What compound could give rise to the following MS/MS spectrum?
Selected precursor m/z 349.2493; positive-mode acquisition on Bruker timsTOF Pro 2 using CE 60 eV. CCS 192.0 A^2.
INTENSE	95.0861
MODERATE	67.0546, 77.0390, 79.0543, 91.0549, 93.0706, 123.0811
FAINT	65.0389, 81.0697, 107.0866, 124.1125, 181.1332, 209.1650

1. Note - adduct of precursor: [M+H]+
2. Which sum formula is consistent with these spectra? C20H32N2O3
3. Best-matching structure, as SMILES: COC(C)C(=O)N1CC2(CCC2)CC1CNC(=O)C12CCCCC1C2
